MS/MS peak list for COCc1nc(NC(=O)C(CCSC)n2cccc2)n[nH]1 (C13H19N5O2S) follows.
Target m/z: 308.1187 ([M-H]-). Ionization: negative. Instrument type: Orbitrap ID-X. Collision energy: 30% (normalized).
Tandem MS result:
strong (>30%): 260.1153 [C12H14N5O2-]
medium (5-30%): 46.9958 [CH3S-] 127.0624 [C4H7N4O-] 153.0417 [C5H5N4O2-] 308.1188 [C13H18N5O2S-]
weak (<5%): 117.0457 [C7H5N2-] 163.0625 [C7H7N4O-]
